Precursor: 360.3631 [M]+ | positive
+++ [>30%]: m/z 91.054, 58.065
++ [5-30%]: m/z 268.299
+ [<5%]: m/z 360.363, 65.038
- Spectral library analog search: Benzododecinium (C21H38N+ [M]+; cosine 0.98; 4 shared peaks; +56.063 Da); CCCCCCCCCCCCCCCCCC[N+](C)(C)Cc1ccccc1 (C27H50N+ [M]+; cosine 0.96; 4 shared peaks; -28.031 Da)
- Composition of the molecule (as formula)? C25H46N+
- Parent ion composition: C25H46N+
- Class-specific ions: 91.054 = benzyl/tropylium, 58.065 = dimethyliminium
- Name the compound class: Benzene and substituted derivatives / Phenylmethylamines
- Write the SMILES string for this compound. CCCCCCCCCCCCCCCC[N+](C)(C)Cc1ccccc1
- Name: Cetalkonium
- Instrument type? Orbitrap ID-X
- Collision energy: 45% (normalized)
